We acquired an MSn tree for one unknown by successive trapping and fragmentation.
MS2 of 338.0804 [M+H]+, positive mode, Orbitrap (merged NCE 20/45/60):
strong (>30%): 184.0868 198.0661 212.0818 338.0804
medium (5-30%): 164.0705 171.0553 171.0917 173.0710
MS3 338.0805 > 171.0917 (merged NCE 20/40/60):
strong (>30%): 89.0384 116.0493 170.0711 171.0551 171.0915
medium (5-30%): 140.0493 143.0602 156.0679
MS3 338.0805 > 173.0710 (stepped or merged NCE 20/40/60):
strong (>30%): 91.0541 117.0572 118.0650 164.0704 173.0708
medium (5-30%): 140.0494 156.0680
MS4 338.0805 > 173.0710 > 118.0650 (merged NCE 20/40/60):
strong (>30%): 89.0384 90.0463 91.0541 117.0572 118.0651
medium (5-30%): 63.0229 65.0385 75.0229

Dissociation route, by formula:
C14H16N3O5S+ -(C4H7NO4S)-> C10H9N2O+ -(C2HNO)-> C8H8N+
FORMULA	C14H15N3O5S
SMILES	CC(C(=O)Nc1cccc(-n2ccc(C(=O)O)n2)c1)S(C)(=O)=O
